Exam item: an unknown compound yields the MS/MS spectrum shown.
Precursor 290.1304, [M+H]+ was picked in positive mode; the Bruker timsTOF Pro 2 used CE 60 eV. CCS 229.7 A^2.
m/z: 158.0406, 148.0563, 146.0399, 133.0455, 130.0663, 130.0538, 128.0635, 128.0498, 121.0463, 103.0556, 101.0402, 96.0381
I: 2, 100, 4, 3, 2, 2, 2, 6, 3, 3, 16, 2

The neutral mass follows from [M+H]+ as 290.1304 - 1.0073 = 289.1231 Da.
Mass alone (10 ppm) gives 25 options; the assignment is C15H16FN3O2, error +1.6 ppm, RDBE 9.
Major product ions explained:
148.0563 C9H7FN+, loss of C6H10N2O2
146.0399 C9H5FN+, loss of C6H12N2O2
128.0498 C9H6N+, loss of C6H11FN2O2
Rough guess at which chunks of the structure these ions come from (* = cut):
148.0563 *Cc1c[nH]c2ccc(F)cc12
146.0399 *Cc1c[nH]c2ccc(F)cc12
128.0498 *Cc1c[nH]c2ccc(*)cc12
All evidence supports C15H16FN3O2 with the connectivity c12cc(F)ccc1[nH]cc2CC(=O)N1CC(=O)N(CC)C1.
